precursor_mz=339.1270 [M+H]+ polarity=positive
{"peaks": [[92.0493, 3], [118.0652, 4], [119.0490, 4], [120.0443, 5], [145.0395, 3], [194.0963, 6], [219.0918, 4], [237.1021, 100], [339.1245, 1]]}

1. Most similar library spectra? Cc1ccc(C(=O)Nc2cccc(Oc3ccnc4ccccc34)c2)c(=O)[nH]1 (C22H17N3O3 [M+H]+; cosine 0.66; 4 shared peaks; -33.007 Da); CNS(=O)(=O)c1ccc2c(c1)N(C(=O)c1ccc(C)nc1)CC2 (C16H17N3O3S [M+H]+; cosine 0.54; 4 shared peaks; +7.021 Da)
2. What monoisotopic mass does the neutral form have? 338.1201
3. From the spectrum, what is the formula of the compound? C18H18N4OS
4. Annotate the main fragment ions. 237.1021 C15H13N2O+; 219.0918 C15H11N2+; 145.0395 C8H5N2O+
5. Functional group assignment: benzene ring; pyrimidine
6. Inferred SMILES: CCNC(=S)Nn1c(-c2ccc(C)cc2)nc2ccccc2c1=O
7. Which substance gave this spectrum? N-ethyl-N'-(2-(4-methylphenyl)-4-oxo-3(4H)-quinazolinyl)thiourea
8. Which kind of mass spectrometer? Orbitrap ID-X
9. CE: merged NCE 15/20/60
